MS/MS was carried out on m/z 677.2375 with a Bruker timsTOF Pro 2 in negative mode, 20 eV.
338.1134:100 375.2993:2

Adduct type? [2M-H]-
Monoisotopic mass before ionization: 339.1219
Molecular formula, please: C18H17N3O4
Major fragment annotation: 338.1134 C18H16N3O4-
